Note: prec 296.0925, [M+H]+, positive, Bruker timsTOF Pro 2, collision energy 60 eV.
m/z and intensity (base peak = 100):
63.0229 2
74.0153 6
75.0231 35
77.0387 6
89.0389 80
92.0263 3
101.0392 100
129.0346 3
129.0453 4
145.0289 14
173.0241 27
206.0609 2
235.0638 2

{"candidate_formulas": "C18H9N5 (-1.9 ppm), C17H13NO4 (+2.6 ppm), C9H14F5NO4 (+3.1 ppm), C15H18FNS2 (-4.2 ppm), C12H14ClN5O2 (+5.5 ppm); 41 CHNOPSFCl formulas within 10 ppm", "formula": "C17H13NO4", "fragments": "173.0241 C10H5O3+, 145.0289 C9H5O2+, 129.0346 C9H5O+, 101.0392 C8H5+, 89.0389 C7H5+, 77.0387 C6H5+, 75.0231 C6H3+, 74.0153 C6H2+", "smiles": "COc1cccc(NC(=O)c2cc3ccccc3oc2=O)c1", "name": "N-(3-methoxyphenyl)-2-oxo-2H-chromene-3-carboxamide"}
